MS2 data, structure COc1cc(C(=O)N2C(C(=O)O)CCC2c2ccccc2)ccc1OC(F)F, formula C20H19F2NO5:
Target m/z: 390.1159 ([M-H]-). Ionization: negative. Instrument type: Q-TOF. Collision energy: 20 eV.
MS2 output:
ABUNDANT (over 30%): 390.1161 [C20H18F2NO5-]. LESS ABUNDANT (5 to 30%): 331.1033 173.0420 [C8H7F2O2-] 330.0952 [C18H14F2NO3-] 242.0639 [C11H10F2NO3-] 318.0956 [C17H14F2NO3-] 172.0771 [C11H10NO-]. LOW ABUNDANCE (up to 5%): 144.0820 [C10H10N-] 215.0520 346.1259 [C19H18F2NO3-] 296.1293 [C18H18NO3-] 186.0142.
Ion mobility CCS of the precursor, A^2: 189.3
